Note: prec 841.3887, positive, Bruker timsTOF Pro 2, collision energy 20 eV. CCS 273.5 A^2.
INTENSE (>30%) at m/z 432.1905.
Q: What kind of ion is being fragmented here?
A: [2M+Na]+
Q: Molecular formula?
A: C23H27N3O4
